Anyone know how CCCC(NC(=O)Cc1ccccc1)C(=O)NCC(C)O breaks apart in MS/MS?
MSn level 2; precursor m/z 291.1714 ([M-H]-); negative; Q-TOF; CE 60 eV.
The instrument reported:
+++ [> 30 %]: [115.0879]
++ [5–30 %]: [91.0527 112.0775 129.1037 156.0529 157.0983 171.1143 172.1159]
Ion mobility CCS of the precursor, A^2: 173.1
